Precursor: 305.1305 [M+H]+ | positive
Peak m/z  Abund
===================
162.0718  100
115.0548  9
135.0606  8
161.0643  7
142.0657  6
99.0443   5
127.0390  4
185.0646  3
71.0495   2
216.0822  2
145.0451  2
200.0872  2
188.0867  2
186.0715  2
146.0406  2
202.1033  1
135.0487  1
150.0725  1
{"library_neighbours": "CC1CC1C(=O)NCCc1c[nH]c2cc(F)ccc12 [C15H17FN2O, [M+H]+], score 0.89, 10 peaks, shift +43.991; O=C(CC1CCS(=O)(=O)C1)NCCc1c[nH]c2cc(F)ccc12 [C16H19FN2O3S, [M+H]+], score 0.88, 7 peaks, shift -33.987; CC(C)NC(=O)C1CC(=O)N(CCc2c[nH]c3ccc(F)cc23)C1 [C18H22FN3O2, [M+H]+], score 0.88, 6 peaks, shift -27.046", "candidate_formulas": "C16H17FN2O3 (+3.0 ppm), C13H22Cl2N4 (+3.5 ppm), C16H20ClF3 (+8.7 ppm); 44 CHNOPSFCl formulas within 10 ppm", "formula": "C16H17FN2O3", "rdbe": "9", "smiles": "COC(=O)C1CC1C(=O)NCCc1c[nH]c2ccc(F)cc12", "instrument": "Bruker timsTOF Pro 2", "collision_energy": "40 eV", "ccs": "167.9"}
